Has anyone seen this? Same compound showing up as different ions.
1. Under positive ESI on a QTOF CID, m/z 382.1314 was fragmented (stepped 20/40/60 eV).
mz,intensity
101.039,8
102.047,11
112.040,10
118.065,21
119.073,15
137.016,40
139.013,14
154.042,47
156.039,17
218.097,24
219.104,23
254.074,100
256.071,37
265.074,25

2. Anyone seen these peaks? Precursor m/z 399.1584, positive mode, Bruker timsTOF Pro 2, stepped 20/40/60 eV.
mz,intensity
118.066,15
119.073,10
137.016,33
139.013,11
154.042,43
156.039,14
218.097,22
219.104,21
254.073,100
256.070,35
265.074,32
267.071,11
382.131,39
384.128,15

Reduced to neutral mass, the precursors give 398.1507 from 382.1314 as [M+H-NH3]+; 398.1511 from 399.1584 as [M+H]+.
State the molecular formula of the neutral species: C21H23ClN4O2. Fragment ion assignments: from the [M+H]+ precursor, 382.131 C21H21ClN3O2+, 265.074 C13H14ClN2O2+, 254.073 C16H13ClN+, 154.042 C8H9ClN+, 137.016 C8H6Cl+. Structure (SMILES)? NC(=O)NCCCC(=O)NCC(c1ccccc1Cl)c1c[nH]c2ccccc12.
